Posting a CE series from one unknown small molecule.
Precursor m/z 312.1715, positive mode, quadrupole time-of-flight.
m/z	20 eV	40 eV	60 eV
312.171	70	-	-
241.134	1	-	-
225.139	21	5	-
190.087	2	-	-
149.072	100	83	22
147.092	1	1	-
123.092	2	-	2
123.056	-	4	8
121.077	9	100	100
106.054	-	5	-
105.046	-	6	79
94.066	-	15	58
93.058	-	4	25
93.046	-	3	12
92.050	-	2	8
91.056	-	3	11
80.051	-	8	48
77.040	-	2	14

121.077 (C7H9N2+) becomes the base peak at high energy, while 149.072 (C8H9N2O+) holds that role at low energy.
Question: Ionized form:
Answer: [M+H]+
Question: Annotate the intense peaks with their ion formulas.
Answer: 149.072 C8H9N2O+; 121.077 C7H9N2+; 105.046 C6H5N2+; 93.058 C6H7N+; 93.046 C5H5N2+; 91.056 C7H7+; 77.040 C6H5+
Question: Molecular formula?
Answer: C18H21N3O2
Question: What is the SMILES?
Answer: Cn1ncc(C(=O)N2CCOC(c3ccccc3)C2)c1C1CC1
